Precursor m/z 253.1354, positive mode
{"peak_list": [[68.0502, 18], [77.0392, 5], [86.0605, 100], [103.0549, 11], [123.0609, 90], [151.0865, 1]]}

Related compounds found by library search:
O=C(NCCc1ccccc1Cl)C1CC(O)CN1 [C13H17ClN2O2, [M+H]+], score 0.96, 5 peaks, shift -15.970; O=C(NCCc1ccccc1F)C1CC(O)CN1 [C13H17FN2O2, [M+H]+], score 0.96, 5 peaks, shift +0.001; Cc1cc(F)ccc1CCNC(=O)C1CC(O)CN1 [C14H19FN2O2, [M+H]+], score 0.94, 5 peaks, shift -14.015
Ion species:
[M+H]+
Assigned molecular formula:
C13H17FN2O2
Give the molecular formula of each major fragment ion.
123.0609 C8H8F+, 86.0605 C4H8NO+, 68.0502 C4H6N+
What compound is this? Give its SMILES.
Cc1ccc(CNC(=O)C2CC(O)CN2)cc1F
MS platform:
Bruker timsTOF Pro 2
Collision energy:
40 eV
Collision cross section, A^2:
163.6
